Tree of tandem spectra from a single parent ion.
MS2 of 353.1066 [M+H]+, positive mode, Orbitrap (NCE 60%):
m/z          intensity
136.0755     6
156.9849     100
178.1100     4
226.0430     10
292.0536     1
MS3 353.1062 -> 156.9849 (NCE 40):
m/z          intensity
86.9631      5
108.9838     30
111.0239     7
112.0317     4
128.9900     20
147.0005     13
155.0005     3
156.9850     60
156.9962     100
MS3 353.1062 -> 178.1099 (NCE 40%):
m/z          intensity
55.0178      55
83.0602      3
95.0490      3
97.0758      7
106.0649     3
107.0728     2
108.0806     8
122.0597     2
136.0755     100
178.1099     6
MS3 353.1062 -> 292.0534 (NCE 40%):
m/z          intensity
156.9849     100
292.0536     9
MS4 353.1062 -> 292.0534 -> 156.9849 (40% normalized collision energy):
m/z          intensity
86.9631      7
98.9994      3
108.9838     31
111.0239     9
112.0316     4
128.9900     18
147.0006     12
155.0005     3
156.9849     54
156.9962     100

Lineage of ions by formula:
C17H19ClFN2O3+ -(C10H16N2O2)-> C7H3ClFO+
C17H19ClFN2O3+ -(C7H5ClFO2)-> C10H14N2O+
C17H19ClFN2O3+ -(C2H7NO)-> C15H12ClFNO2+ -(C8H9NO)-> C7H3ClFO+
Neutral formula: C17H18ClFN2O3. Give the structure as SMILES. O=C(c1c(F)cccc1Cl)N1CCN(CC(O)c2ccco2)CC1.
